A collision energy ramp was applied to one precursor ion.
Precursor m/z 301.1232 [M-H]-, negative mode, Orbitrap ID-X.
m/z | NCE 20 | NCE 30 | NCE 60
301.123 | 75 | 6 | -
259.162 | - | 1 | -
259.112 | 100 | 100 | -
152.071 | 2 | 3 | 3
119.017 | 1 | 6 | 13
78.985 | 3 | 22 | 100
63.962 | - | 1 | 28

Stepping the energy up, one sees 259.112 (C11H19N2O3S-) lose its lead to 78.985 (CH3O2S-).
Can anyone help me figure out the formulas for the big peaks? 259.112 C11H19N2O3S-, 119.017 C4H7O2S-, 78.985 CH3O2S-, 63.962 O2S-
Formula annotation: C13H22N2O4S
Write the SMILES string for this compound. N(CC1(S(C)(=O)=O)CC1)C(=O)C1CCCCN1C(C)=O
